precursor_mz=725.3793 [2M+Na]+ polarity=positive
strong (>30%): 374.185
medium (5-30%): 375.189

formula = C21H25N3O2
instrument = Bruker timsTOF Pro 2
collision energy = 20 eV
ccs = 275.2
